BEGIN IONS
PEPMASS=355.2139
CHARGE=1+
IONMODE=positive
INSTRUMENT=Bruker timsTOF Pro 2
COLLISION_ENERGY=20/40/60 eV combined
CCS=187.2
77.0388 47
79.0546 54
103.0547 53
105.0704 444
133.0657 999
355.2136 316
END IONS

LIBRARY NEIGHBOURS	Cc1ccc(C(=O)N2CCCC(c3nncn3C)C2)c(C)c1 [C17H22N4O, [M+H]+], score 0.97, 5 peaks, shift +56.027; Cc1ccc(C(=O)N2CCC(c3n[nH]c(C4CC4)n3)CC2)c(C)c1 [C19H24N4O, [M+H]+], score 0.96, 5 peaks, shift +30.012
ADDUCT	[M+H]+
NEUTRAL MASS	354.2056
CANDIDATE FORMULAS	C14H32Cl2N6 (+0.2 ppm), C13H26N10S (+1.0 ppm), C20H26N4O2 (+3.0 ppm), C16H31FO7 (+3.5 ppm), C13H31N4O5P (+9.6 ppm); 38 CHNOPSFCl formulas within 10 ppm
FORMULA	C20H26N4O2
RDBE	10
SMILES	c1cc(C)c(C(=O)N2CC(c3nc(COC)n[nH]3)C(C3CC3)C2)c(C)c1
NAME	5-[(3R,4R)-4-cyclopropyl-1-(2,6-dimethylbenzoyl)pyrrolidin-3-yl]-3-(methoxymethyl)-1H-1,2,4-triazole
